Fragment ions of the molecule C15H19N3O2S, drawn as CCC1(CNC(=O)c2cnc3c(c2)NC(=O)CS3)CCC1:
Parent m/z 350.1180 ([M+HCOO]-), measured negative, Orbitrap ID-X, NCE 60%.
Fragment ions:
strong (>30%): 165.0121 [C7H5N2OS-] 243.1007 248.0857 [C12H14N3OS-] 271.1321 [C15H17N3O2-] 276.0806 [C13H14N3O2S-] 276.1171 [C14H18N3OS-] 304.1121 [C15H18N3O2S-]
medium (5-30%): 41.9981 [CNO-] 119.0246 [C6H3N2O-] 132.0324 [C7H4N2O-] 137.0174 [C6H5N2S-] 138.0014 [C6H4NOS-] 149.0350 [C7H5N2O2-] 164.0044 [C7H4N2OS-] 242.0930 [C13H12N3O2-] 246.0701 [C12H12N3OS-]
